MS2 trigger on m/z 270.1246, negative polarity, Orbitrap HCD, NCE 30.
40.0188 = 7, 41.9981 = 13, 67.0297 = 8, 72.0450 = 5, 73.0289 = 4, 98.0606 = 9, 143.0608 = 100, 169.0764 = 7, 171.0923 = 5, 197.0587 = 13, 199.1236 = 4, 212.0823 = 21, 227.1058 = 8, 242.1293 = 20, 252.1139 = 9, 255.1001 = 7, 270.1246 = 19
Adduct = [M-H]-
Neutral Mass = 271.1321
Formula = C15H17N3O2
Precursor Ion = C15H16N3O2-
Diagnostic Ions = 41.9981 = cyanate
Groups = amide, alcohol, benzene ring, imidazole
Smiles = CC(NC(=O)C1(O)CC1)c1ccc(-n2ccnc2)cc1
